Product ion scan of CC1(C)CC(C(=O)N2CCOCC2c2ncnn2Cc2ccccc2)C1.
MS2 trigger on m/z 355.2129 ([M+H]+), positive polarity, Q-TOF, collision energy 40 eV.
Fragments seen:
strong (>30%): 91.0547 [C7H7+] 160.0873 [C9H10N3+]
medium (5-30%): 83.0861 [C6H11+] 86.0606 [C4H8NO+] 202.0978 [C11H12N3O+] 245.1400 [C13H17N4O+]
